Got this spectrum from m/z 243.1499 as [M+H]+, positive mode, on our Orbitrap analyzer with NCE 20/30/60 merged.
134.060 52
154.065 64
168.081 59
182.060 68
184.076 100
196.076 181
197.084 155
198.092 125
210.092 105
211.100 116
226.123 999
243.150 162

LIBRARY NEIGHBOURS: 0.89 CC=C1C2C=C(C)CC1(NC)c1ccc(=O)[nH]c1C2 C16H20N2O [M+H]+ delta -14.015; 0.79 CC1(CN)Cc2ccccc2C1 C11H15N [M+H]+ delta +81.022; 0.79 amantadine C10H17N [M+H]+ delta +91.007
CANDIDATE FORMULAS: C7H20ClFN6 (+1.7 ppm), C12H19FN2O2 (-1.8 ppm), C15H18N2O (+2.9 ppm), C14H23ClO (-4.6 ppm); 5 CHNOPSFCl formulas within 5 ppm
FORMULA: C15H18N2O
FRAGMENTS: 226.123 C15H16NO+; 197.084 C13H11NO+; 196.076 C13H10NO+
NEUTRAL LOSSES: H3N (ammonia) to 226.123
CLASS: Quinolones and derivatives
NP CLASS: Alkaloids; Pseudoalkaloids; Terpenoid alkaloids
SMILES: C1c2[nH]c(=O)ccc2C2(N)CC(C)=CC1C2=CC
NAME: Huperzine A
MAIN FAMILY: Lycopodiaceae
